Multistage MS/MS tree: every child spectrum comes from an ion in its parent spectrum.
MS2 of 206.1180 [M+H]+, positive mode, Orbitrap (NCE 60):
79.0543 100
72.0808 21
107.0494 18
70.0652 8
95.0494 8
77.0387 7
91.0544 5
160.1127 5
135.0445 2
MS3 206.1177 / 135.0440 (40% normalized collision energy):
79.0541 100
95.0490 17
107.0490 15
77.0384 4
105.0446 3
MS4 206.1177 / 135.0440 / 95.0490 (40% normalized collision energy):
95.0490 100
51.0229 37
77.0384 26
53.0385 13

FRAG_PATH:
C12H16NO2+, minus C4H9N gives C8H7O2+, minus C2O gives C6H7O+
FORMULA	C12H15NO2
SMILES	O=C(O)C(c1ccccc1)N1CCCC1
